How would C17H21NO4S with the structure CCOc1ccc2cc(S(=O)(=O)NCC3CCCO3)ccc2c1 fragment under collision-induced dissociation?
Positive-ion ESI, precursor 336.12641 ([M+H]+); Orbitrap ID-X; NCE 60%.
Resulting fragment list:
84.08069 = 0.61 C5H10N+ | 115.05417 = 0.38 C9H7+ | 159.04407 = 0.53 | 161.05974 = 0.75 | 171.05537 = 1.00 | 171.08057 = 0.38 C12H11O+ | 189.09106 = 0.52 | 199.08663 = 0.48
